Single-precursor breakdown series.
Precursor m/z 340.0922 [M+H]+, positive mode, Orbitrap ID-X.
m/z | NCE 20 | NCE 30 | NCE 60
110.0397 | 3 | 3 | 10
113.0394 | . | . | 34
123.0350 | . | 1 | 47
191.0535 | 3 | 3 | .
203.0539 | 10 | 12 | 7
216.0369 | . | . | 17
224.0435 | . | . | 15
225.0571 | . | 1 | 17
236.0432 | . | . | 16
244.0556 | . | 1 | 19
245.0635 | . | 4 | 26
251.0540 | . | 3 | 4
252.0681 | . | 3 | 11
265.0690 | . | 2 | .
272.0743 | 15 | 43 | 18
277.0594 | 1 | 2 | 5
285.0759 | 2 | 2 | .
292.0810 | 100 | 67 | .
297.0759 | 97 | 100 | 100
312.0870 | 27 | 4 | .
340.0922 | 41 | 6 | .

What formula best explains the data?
C13H9F4N7
Structure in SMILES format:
CNc1ncc(-c2nnnn2-c2ccc(F)cc2)c(C(F)(F)F)n1
